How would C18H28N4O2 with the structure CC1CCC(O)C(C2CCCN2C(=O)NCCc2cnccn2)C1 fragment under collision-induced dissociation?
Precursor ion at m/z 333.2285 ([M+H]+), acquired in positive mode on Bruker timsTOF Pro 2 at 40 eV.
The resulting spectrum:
Ion m/z	Int.
93.0707	182
95.0865	154
107.0612	501
107.0864	154
114.0558	884
124.0871	185
149.1333	278
150.0671	544
164.1442	203
166.1600	999
184.1706	226
192.1394	650
